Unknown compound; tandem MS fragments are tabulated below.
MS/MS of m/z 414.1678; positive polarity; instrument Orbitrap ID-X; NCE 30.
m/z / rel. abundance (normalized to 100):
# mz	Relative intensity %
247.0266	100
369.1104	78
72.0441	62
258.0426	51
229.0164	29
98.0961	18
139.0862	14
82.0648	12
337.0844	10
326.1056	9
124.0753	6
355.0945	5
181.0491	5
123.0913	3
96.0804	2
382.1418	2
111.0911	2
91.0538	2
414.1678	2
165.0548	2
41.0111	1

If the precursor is [M+H]+, then M = 414.1678 - 1.0073 = 413.1605 Da.
We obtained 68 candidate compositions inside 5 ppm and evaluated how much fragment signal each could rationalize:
C12H28N7O5PS -1.2 ppm, 56%
C19H20FN7O3 -1.6 ppm, 74%
C13H28ClN7O4S -1.6 ppm, 62%
C14H23N9O4S +2.8 ppm, 55%
C18H27N3O6S -3.7 ppm, 97%
The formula C18H27N3O6S best accounts for the observed fragments, at -3.7 ppm and RDBE 7.
Product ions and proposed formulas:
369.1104 C16H21N2O6S+, loss of dimethylamine or ethylamine (C2H7N)
258.0426 C10H12NO5S+, loss of C8H16N2O
229.0164 C9H9O5S+, loss of C9H19N3O
139.0862 C7H11N2O+, loss of C11H17NO5S
98.0961 C6H12N+, loss of C12H16N2O6S
82.0648 C5H8N+, loss of C13H20N2O6S
72.0441 C3H6NO+, loss of C15H22N2O5S
Fragments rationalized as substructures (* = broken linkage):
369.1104 *C(=O)N1CCC(CNS(=O)(=O)c2cc(C(=O)OC)ccc2OC)CC1
258.0426 *CNS(=O)(=O)c1cc(C(=O)OC)ccc1OC
229.0164 *S(=O)(=O)c1cc(C(=O)OC)ccc1OC
98.0961 *CC1CCN(*)CC1
Note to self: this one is COC(=O)c1ccc(OC)c(S(=O)(=O)NCC2CCN(C(=O)N(C)C)CC2)c1, C18H27N3O6S.
